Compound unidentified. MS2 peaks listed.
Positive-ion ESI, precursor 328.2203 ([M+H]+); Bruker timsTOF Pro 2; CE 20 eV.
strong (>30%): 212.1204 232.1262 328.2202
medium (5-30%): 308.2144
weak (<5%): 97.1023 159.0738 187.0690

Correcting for [M+H]+, the parent compound comes out at 328.2203 - 1.0073 = 327.2130 Da.
Elemental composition C17H27F2N3O (+2.5 ppm, RDBE 5), picked from 16 formulas within 10 ppm.
Interpreting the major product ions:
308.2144 C17H27FN3O+, loss of hydrogen fluoride (FH)
232.1262 C10H16F2N3O+, loss of C7H12
212.1204 C10H15FN3O+, loss of C7H13F
Putative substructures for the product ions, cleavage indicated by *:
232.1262 *N(CC)C(=O)Cc1c(C)nn(C(F)F)c1C
The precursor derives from 2-[1-(difluoromethyl)-3,5-dimethyl-1H-pyrazol-4-yl]-N-ethyl-N-(2-methylcyclohexyl)acetamide (C17H27F2N3O), SMILES c1(CC(=O)N(CC)C2CCCCC2C)c(C)nn(C(F)F)c1C.
